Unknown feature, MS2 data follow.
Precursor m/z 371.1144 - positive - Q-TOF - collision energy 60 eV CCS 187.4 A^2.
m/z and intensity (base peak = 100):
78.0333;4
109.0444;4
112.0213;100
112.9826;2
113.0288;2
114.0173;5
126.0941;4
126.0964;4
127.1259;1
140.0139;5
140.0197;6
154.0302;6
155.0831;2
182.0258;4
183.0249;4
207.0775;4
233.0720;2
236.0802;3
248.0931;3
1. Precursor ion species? [M+Na]+
2. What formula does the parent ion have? C16H20N4NaO3S+
3. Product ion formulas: 182.0258 C8H8NO2S+; 112.0213 C5H6NS+; 78.0333 C5H4N+
4. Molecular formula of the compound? C16H20N4O3S
5. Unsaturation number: 9
6. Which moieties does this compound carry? amide; pyrrolidine; thiophene
7. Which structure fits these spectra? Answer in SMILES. o1nc(C2CCCN2C(=O)c2ccc(CNC(C)=O)s2)nc1CC
8. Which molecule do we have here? N-({5-[2-(5-ethyl-1,2,4-oxadiazol-3-yl)pyrrolidine-1-carbonyl]thiophen-2-yl}methyl)acetamide
